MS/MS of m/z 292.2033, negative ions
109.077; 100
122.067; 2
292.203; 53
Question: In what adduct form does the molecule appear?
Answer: [M-H]-
Question: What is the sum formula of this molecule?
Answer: C16H27N3O2
Question: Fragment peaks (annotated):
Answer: 109.077 C6H9N2-
Question: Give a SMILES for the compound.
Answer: COCC1(NC(=O)CCn2ccnc2C(C)C)CCCC1
Question: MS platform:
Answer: Bruker timsTOF Pro 2
Question: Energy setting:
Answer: stepped 20/40/60 eV
Question: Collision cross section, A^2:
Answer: 177.2
